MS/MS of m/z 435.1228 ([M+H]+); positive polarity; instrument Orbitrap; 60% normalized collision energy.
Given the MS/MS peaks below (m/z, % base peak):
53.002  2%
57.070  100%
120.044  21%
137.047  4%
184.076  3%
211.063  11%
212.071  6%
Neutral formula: C20H22N2O7S. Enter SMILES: c1cc(S(=O)(=O)Nc2ccccc2C(=O)NCC(=O)O)ccc1OC(=O)C(C)(C)C. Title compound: Sivelestat.
